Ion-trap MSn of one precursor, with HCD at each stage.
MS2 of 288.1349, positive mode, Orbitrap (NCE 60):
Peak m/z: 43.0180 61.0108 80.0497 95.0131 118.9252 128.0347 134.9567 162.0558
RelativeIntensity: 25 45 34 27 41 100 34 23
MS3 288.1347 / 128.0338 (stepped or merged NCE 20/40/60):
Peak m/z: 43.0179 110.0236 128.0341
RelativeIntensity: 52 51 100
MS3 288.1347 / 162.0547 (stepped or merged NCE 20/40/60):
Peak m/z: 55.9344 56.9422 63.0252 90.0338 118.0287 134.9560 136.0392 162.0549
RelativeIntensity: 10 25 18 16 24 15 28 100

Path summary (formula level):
C15H18N3O3+, minus C6H10N2O gives C9H8NO2+
{"adduct": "[M+H-H2O]+", "formula": "C15H19N3O4", "smiles": "Cc1cc(C(=O)N2CCN(CC(O)c3ccco3)CC2)no1"}
